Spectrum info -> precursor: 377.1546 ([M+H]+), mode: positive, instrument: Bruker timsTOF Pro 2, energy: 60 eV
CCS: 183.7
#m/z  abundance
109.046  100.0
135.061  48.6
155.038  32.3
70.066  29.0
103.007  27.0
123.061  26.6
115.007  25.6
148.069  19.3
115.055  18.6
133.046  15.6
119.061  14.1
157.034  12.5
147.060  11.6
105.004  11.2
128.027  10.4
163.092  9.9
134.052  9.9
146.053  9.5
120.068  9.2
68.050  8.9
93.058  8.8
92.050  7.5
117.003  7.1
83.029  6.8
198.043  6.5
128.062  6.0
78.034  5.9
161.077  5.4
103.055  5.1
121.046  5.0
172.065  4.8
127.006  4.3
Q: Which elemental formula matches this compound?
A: C19H22ClFN4O
Q: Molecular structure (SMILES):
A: O=C(NCC1(Cc2ccc(F)cc2)CC1)N1CCC(n2cc(Cl)cn2)C1
